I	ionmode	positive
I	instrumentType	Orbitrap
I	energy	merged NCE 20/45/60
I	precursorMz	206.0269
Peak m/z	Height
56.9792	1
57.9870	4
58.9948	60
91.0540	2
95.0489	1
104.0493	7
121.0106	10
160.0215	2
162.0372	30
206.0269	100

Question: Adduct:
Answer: [M+H]+
Question: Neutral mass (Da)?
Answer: 205.0197
Question: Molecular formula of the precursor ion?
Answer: C10H8NO2S+
Question: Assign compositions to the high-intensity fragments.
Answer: 162.0372 C9H8NS+
Question: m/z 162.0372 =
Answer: C9H8NS+
Question: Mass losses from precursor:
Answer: CO2 (carbon dioxide) to 162.0372
Question: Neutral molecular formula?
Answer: C10H7NO2S
Question: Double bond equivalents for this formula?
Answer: 8
Question: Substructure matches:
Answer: carboxylic acid; benzene ring; thiazole
Question: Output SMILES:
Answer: O=C(O)c1cnc(-c2ccccc2)s1
